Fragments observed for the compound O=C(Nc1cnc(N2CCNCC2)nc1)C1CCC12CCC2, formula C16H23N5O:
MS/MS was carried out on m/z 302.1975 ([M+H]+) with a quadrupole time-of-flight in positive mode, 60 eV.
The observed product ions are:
[109.0638, 9] [C7H9O+]; [110.0715, 41]; [136.0754, 19] [C8H10NO+]; [137.0827, 100] [C6H9N4+]; [138.0666, 11]; [163.0621, 29] [C7H7N4O+]; [163.0987, 9] [C8H11N4+]; [191.0935, 45] [C9H11N4O+]
Collision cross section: 181.3
